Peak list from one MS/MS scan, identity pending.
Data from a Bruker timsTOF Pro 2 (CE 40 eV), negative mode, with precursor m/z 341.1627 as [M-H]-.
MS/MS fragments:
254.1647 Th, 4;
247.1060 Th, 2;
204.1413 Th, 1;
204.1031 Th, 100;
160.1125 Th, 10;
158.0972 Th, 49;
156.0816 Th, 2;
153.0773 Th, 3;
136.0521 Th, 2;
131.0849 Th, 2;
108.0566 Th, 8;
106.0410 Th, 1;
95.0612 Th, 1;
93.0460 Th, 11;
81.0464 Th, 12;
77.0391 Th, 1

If [M-H]- is correct, the neutral compound is 341.1627 + 1.0073 = 342.1700 Da.
Accurate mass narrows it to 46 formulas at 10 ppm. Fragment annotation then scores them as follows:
C15H23FN4O4 -1.0 ppm, 100%
C18H22N4O3 +2.3 ppm, 100%
C12H23N8O2P +5.3 ppm, 100%
C15H26N4O3S -7.6 ppm, 100%
Tied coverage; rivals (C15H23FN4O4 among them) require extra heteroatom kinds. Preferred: C18H22N4O3, +2.3 ppm, RDBE 10.
Given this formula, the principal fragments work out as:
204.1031 C12H14NO2-, loss of C6H7N3O
160.1125 C11H14N-, loss of C7H7N3O3
158.0972 C11H12N-, loss of C7H9N3O3
93.0460 C5H5N2-, loss of C13H16N2O3
81.0464 C4H5N2-, loss of C14H16N2O3
Annotated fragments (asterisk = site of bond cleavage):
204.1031 *N1CCC(c2ccccc2C(=O)O)CC1
160.1125 *c1ccccc1C1CCN(*)CC1
158.0972 *c1ccccc1C1CCN(*)CC1
93.0460 *Cc1c[nH]nc1C
Structure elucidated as Cc1n[nH]cc1CNC(=O)N1CCC(c2ccccc2C(=O)O)CC1; its formula is C18H22N4O3.
